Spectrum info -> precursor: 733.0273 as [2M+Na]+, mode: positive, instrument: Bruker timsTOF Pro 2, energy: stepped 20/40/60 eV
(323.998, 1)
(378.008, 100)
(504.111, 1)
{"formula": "C14H13NO6S2"}
